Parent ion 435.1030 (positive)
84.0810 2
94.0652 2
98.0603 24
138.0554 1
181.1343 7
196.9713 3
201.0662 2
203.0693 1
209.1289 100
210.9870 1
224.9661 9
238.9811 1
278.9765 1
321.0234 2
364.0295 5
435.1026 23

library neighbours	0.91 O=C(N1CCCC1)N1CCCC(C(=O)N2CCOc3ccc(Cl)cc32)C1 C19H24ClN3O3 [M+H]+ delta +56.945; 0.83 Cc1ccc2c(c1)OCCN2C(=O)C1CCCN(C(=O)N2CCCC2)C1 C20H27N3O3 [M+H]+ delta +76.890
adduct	[M+H]+
formula	C19H23BrN4O3
precursor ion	C19H24BrN4O3+
smiles	O=C1CN(C(=O)C2CCCN(C(=O)N3CCCC3)C2)c2ccc(Br)cc2N1
instrument	Bruker timsTOF Pro 2
collision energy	20/40/60 eV combined
ccs	197.0
